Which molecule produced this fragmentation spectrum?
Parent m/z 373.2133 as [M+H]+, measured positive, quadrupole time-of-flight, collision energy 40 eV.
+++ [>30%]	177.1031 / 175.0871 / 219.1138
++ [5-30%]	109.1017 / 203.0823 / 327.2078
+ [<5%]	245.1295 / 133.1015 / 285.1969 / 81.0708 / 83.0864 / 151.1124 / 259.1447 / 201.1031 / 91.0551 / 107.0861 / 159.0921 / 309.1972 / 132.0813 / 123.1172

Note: [M+H]+ assumed; M = 373.2133 - 1.0073 = 372.2060 Da.
The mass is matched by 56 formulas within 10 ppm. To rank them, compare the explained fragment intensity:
C19H33O5P -1.4 ppm, 100%
C20H33ClO4 -1.9 ppm, 100%
C21H28N2O4 +3.0 ppm, 100%
In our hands C21H28N2O4 and C19H33O5P covered the product ions equally; we went with C21H28N2O4 (+3.0 ppm, RDBE 9).
Product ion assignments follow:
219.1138 C12H15N2O2+, loss of C9H14O2
203.0823 C11H11N2O2+, loss of C10H18O2
177.1031 C10H13N2O+, loss of C11H16O3
175.0871 C10H11N2O+, loss of C11H18O3
109.1017 C8H13+, loss of C13H16N2O4
Annotation: CC(CC(=O)O)(C(=O)Nc1ccc(N2CCCC2=O)cc1)C1CCCCC1, C21H28N2O4
